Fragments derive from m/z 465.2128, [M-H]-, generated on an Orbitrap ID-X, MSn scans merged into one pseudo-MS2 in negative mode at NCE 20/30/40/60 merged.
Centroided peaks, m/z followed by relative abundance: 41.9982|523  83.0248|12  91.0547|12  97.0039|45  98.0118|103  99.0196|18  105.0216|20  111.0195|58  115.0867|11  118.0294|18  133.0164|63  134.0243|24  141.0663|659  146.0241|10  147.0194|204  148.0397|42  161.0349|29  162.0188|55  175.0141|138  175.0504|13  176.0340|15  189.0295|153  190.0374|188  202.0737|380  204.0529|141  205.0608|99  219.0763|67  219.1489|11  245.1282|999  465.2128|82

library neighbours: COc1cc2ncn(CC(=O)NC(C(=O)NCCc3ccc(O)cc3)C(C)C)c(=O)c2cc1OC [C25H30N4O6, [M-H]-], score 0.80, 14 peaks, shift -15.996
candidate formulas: C15H36FN4O9P (-0.7 ppm), C28H32ClFN2O (+2.9 ppm), C25H30N4O5 (-3.3 ppm); 98 CHNOPSFCl formulas within 5 ppm
formula: C25H30N4O5
fragments: 245.1282 C14H17N2O2-; 219.0763 C11H11N2O3-; 205.0608 C10H9N2O3-; 204.0529 C10H8N2O3-; 190.0374 C9H6N2O3-; 189.0295 C9H5N2O3-; 141.0663 C6H9N2O2-; 41.9982 CNO-
diagnostic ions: 41.9982 = cyanate
class: Amino acids, peptides, and analogues
groups: amide, methoxy, benzene ring, pyrimidine
smiles: COc1cc2ncn(CC(=O)NC(C(=O)NCCc3ccccc3)C(C)C)c(=O)c2cc1OC
